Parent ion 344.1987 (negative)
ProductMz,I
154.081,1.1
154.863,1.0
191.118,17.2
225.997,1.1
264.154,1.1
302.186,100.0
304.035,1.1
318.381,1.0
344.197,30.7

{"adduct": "[M-H]-", "candidate_formulas": "C16H28FN3O4 (-1.2 ppm), C10H29FN7O3P (+1.8 ppm), C19H27N3O3 (+2.1 ppm), C17H26F3N3O (+9.2 ppm), C24H27NO (-9.5 ppm); 27 CHNOPSFCl formulas within 10 ppm", "formula": "C19H27N3O3", "precursor_ion": "C19H26N3O3-", "neutral_losses": "C2H2O (ketene) to 302.186", "smiles": "CC(=O)N1CCCC(C(=O)Nc2cccc(NC(=O)C(C)(C)C)c2)C1", "instrument": "Bruker timsTOF Pro 2", "collision_energy": "20/40/60 eV combined", "ccs": "202.8"}
